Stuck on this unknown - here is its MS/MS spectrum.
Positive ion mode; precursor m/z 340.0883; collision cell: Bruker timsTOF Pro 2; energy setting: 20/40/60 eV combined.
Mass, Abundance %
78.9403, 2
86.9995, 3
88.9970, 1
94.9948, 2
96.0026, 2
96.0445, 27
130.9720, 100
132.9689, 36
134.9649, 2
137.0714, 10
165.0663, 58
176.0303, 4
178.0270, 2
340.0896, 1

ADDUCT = [M+H]+
FORMULA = C15H18ClN3O2S
SMILES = O=C(Cc1c(C)nc(C)[nH]c1=O)N(CC)Cc1ccc(Cl)s1
